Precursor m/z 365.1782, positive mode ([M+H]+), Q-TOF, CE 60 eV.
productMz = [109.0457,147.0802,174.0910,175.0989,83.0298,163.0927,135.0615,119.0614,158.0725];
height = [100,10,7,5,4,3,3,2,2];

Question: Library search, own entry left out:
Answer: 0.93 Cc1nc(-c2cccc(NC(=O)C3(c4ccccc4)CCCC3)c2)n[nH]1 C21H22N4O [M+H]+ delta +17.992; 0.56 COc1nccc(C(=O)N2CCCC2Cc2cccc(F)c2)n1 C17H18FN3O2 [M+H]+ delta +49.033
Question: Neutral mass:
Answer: 364.1699
Question: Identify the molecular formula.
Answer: C21H21FN4O
Question: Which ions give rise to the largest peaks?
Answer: 174.0910 C11H12NO+, 163.0927 C11H12F+, 135.0615 C9H8F+, 109.0457 C7H6F+
Question: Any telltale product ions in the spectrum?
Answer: 109.0457 = fluorobenzyl
Question: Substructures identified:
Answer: amide; benzene ring; aryl fluoride
Question: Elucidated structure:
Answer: Cc1nc(-c2cccc(NC(=O)C3(c4cccc(F)c4)CCCC3)c2)n[nH]1
